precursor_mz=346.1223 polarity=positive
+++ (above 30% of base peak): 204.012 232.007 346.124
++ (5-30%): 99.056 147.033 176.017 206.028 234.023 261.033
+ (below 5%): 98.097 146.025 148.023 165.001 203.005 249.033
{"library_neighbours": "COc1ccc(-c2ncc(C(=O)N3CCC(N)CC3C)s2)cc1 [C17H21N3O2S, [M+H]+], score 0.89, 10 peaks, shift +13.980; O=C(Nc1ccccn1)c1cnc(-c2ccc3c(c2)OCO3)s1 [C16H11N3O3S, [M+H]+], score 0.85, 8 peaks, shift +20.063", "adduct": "[M+H]+", "formula": "C17H19N3O3S", "smiles": "CC1CC(N)CCN1C(=O)c1cnc(-c2ccc3c(c2)OCO3)s1", "instrument": "Bruker timsTOF Pro 2", "collision_energy": "40 eV", "ccs": "185.1"}
